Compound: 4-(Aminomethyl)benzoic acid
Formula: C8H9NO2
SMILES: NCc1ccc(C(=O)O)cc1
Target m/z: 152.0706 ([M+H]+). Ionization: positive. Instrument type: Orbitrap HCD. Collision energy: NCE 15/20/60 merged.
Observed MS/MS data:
[
152.0702 2
135.0436 100
107.0487 34
95.0487 25
79.0538 6
55.0176 2
]
